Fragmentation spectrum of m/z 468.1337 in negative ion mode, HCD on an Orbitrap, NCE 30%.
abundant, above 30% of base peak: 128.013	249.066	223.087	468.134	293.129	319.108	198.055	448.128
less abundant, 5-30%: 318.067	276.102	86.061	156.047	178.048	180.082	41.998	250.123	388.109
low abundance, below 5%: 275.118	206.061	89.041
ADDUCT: [M-H]-
NEUTRAL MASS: 469.1425
FORMULA: C22H20F5N3O3
PRECURSOR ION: C22H19F5N3O3-
FRAGMENTS: 249.066 C7H10F5N2O2-; 198.055 C7H8F4NO-; 128.013 C3H2F4N-
SMILES: CC(C)(C(=O)NCC(F)(F)C(F)(F)F)C(=O)NC1C(=O)Nc2ccccc2-c2ccccc21
